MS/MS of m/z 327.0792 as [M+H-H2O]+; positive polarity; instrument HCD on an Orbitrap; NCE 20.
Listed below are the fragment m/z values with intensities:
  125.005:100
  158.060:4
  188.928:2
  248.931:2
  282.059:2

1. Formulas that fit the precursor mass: C20H13ClN4 (-1.1 ppm), C17H16N2O4S (-1.7 ppm), C17H14ClFN4O (-4.4 ppm); 52 CHNOPSFCl formulas within 5 ppm
2. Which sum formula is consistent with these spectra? C17H16N2O4S
3. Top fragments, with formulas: 158.060 C10H8NO+, 125.005 C6H5OS+
4. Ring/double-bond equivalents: 11
5. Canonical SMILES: O=C(N)CN1C(=O)C(O)(CC(=O)c2ccc(C)s2)c2ccccc21
